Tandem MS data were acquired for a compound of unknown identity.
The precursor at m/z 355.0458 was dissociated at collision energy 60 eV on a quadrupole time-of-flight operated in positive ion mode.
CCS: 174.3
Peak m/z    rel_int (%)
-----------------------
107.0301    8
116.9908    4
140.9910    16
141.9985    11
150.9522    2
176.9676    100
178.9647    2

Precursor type [M+H]+; M(neutral) = 355.0458 - 1.0073 = 354.0385 Da.
formula_candidates=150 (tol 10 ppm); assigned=C13H17Cl2FN2O2S; error=+3.8 ppm; rdbe=5
Proposed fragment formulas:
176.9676 C7H4Cl2F+, loss of C6H14N2O2S
141.9985 C7H4ClF+, loss of C6H14ClN2O2S
107.0301 C7H4F+, loss of C6H14Cl2N2O2S
Portions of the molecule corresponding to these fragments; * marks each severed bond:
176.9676 *Cc1ccc(F)c(Cl)c1Cl
The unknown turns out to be 1-[(2,3-dichloro-4-fluorophenyl)methyl]-4-(ethanesulfonyl)piperazine; its formula is C13H17Cl2FN2O2S and its SMILES is CCS(=O)(=O)N1CCN(Cc2ccc(F)c(Cl)c2Cl)CC1.
